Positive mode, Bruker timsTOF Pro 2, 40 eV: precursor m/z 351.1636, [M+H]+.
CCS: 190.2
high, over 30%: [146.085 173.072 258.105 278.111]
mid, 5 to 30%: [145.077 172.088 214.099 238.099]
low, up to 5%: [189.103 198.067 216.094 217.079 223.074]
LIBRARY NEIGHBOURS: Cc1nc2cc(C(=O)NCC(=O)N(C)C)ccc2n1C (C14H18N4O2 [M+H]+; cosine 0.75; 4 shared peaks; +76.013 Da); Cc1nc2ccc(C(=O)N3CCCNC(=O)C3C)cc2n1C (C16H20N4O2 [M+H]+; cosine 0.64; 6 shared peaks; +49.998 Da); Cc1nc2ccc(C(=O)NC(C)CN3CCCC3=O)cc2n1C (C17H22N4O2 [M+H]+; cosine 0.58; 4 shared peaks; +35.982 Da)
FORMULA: C17H20F2N4O2
FRAGMENTS: 278.111 C14H14F2N3O+; 173.072 C7H10FN2O2+; 146.085 C6H11FN2O+; 145.077 C6H10FN2O+
SMILES: Cc1nc2cc(C(=O)NC3(C(=O)N(C)C)CC(F)(F)C3)ccc2n1C
NAME: N-[1-(dimethylcarbamoyl)-3,3-difluorocyclobutyl]-1,2-dimethyl-1H-1,3-benzodiazole-5-carboxamide
